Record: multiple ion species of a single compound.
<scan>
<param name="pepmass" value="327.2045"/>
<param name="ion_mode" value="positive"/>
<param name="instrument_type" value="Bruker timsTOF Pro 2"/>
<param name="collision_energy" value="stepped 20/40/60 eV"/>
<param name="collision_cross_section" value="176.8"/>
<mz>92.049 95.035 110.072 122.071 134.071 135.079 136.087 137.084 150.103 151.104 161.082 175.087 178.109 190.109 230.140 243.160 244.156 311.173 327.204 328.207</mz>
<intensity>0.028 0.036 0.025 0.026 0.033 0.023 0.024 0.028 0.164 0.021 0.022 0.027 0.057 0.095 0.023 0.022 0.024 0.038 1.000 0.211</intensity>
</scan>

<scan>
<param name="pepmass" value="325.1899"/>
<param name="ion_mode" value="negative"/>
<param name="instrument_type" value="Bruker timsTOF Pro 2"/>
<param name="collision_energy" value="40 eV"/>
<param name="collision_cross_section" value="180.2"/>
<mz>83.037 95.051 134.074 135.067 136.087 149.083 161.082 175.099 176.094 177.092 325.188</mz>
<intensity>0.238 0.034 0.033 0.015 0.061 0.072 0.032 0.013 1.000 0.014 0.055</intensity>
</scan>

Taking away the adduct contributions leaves 326.1972 from 327.2045 as [M+H]+; 326.1972 from 325.1899 as [M-H]-.
formula: C16H22N8
fragments: from the [M-H]- precursor, 176.094 C8H10N5-, 149.083 C7H9N4-, 136.087 C7H10N3-, 134.074 C7H8N3-, 95.051 C4H5N3-
smiles: Cc1nc(C2CCCN(c3cc(C(C)C)nc4ncnn34)C2)n[nH]1
